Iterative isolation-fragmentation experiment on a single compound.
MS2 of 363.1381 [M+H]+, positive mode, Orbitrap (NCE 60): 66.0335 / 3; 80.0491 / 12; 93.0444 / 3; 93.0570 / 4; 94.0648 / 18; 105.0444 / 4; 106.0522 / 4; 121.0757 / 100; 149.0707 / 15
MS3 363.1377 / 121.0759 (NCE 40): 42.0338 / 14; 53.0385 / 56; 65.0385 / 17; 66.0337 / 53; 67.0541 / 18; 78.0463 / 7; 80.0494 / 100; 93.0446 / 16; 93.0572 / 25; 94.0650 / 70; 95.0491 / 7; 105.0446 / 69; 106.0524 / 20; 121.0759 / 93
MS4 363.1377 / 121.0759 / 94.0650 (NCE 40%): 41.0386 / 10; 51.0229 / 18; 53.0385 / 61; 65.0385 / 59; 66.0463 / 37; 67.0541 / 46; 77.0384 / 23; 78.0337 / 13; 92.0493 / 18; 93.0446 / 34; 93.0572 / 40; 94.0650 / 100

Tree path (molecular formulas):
C18H21ClFN4O+, minus C11H12ClFN2O gives C7H9N2+, minus CHN gives C6H8N+
What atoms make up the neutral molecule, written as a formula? C18H20ClFN4O. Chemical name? N-[1-(4-chloro-3-fluorophenyl)pyrrolidin-3-yl]-5-cyclopropyl-1-methyl-1H-pyrazole-4-carboxamide. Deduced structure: Fc1cc(N2CCC(NC(=O)c3cnn(C)c3C3CC3)C2)ccc1Cl.
